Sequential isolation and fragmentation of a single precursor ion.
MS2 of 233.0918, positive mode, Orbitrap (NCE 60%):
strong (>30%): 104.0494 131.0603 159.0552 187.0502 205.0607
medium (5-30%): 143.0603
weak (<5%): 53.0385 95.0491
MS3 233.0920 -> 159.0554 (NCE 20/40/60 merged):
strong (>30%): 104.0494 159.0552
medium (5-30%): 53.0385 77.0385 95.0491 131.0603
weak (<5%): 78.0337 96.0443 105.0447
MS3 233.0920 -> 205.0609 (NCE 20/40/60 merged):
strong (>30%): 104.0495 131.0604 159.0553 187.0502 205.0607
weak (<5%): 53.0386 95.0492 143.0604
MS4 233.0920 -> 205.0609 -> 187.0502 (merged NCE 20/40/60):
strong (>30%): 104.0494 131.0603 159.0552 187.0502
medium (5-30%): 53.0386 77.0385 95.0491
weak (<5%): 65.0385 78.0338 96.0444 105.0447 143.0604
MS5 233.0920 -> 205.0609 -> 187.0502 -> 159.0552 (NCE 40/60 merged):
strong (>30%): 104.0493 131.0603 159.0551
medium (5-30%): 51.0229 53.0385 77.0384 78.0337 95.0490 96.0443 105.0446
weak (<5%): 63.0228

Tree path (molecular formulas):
C12H13N2O3+ -(C3H6O2)-> C9H7N2O+
C12H13N2O3+ -(C2H4)-> C10H9N2O3+ -(H2O)-> C10H7N2O2+ -(CO)-> C9H7N2O+
{"adduct": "[M+H]+", "formula": "C12H12N2O3", "class": "Diazanaphthalenes / Naphthyridines", "smiles": "CCn1cc(C(=O)O)c(=O)c2ccc(C)nc21", "name": "nalidixic acid", "reported_from": "Phaseolus vulgaris"}
